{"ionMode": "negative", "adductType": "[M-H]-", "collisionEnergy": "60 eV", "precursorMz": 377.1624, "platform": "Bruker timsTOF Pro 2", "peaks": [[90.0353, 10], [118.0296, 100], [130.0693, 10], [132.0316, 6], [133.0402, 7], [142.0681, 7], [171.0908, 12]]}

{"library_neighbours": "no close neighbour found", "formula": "C21H22N4O3", "precursor_ion": "C21H21N4O3-", "fragments": "171.0908 C11H11N2-, 118.0296 C7H4NO-, 90.0353 C6H4N-", "smiles": "COc1ccccc1-c1nnc(CN2CCc3c(cccc3NC(C)=O)C2)o1"}
